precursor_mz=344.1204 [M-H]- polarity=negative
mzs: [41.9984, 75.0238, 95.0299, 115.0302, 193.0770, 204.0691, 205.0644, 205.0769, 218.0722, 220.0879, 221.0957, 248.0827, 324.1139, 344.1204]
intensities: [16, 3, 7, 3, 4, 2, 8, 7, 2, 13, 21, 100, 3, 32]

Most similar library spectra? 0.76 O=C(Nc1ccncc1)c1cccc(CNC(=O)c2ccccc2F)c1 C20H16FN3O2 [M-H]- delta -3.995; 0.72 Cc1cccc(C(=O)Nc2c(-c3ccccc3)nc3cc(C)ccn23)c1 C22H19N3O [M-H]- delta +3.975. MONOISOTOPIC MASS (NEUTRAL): 345.1277. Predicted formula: C21H16FN3O. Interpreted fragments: 248.0827 C15H10N3O-, 221.0957 C14H11N3-, 41.9984 CNO-. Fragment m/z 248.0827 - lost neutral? C6H5F. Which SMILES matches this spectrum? Cc1cc(-c2nc3ccccc3[nH]2)ccc1NC(=O)c1ccccc1F. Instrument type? Orbitrap ID-X, MSn scans merged into one pseudo-MS2. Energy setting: merged NCE 20/40/45/60.
